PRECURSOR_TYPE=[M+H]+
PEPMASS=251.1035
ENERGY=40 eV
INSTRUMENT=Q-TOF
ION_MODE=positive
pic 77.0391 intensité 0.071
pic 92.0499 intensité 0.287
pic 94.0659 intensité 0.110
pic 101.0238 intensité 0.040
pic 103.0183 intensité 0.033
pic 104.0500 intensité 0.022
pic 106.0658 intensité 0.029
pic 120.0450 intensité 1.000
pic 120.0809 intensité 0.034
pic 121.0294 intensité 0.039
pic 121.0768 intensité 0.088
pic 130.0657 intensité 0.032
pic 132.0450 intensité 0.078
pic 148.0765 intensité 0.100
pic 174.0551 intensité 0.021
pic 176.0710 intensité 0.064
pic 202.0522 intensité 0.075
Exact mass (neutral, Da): 250.0954. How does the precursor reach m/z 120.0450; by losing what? C5H9NO3. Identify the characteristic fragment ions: 77.0391 = phenyl. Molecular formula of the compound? C12H14N2O4. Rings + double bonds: 7. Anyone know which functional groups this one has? carboxylic acid, amide, benzene ring. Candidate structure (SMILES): CNC(=O)c1ccc(NC(=O)CCC(=O)O)cc1. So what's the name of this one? 3-{[4-(methylcarbamoyl)phenyl]carbamoyl}propanoic acid.
